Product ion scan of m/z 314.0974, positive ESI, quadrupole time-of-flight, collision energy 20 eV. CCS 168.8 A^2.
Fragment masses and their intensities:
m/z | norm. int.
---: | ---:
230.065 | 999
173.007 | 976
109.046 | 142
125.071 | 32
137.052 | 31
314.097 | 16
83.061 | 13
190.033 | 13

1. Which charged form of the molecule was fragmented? [M+H]+
2. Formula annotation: C13H16FN3O3S
3. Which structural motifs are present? sulfonamide; benzene ring; aryl fluoride
4. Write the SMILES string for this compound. CCC(NS(=O)(=O)c1ccc(F)c(C)c1)c1noc(C)n1
5. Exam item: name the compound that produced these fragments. 4-fluoro-3-methyl-N-[1-(5-methyl-1,2,4-oxadiazol-3-yl)propyl]benzene-1-sulfonamide
